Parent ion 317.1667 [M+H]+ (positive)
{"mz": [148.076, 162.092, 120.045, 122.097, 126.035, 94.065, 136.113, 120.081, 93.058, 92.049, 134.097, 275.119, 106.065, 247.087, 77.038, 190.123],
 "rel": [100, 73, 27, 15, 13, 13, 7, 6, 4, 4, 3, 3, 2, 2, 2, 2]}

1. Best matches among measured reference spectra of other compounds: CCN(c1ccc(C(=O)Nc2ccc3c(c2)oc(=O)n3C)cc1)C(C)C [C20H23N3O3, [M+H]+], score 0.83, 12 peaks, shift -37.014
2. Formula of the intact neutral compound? C18H21FN2O2
3. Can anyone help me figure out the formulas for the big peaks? 136.113 C9H14N+, 126.035 C6H5FNO+, 122.097 C8H12N+, 120.081 C8H10N+, 120.045 C7H6NO+, 94.065 C6H8N+, 93.058 C6H7N+, 92.049 C6H6N+
4. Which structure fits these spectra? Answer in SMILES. CCCN(CC)c1ccc(C(=O)Nc2ccc(O)cc2F)cc1
5. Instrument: Bruker timsTOF Pro 2
6. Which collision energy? 40 eV
7. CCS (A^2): 184.1
